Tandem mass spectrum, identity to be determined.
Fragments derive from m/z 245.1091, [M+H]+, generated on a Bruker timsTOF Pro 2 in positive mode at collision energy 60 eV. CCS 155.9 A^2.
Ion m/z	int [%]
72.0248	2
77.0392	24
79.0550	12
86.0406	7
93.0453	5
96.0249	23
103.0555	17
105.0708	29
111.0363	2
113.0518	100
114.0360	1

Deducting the [M+H]+ adduct from the precursor gives 245.1091 - 1.0073 = 244.1018 Da.
Of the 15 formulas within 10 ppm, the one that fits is C14H13FN2O (+2.6 ppm, RDBE 9).
Formulas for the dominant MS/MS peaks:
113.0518 C5H6FN2+, loss of C9H8O
96.0249 C5H3FN+, loss of C9H11NO
93.0453 C5H5N2+, loss of C9H9FO
Substructure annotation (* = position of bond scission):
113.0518 *Nc1ccncc1F
96.0249 *c1ccncc1F
93.0453 *Nc1ccncc1*
Verdict: CC(C(=O)Nc1ccncc1F)c1ccccc1 (formula C14H13FN2O).
